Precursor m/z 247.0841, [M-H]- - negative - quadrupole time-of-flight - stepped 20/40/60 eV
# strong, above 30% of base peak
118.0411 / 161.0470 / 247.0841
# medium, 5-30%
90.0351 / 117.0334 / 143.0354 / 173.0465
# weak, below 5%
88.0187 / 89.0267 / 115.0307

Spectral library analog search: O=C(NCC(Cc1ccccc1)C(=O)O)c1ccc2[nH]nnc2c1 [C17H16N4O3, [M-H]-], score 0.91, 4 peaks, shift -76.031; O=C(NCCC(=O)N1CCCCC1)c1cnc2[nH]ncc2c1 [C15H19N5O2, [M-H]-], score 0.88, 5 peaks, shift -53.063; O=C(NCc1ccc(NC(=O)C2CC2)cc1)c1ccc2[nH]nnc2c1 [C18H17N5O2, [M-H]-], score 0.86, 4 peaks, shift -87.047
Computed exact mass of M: 248.0909
Which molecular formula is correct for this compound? C11H12N4O3
What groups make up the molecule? carboxylic acid, amide, benzene ring
SMILES: CC(CNC(=O)c1ccc2[nH]nnc2c1)C(=O)O
Chemical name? 3-[(1H-1,2,3-benzotriazol-5-yl)formamido]-2-methylpropanoic acid
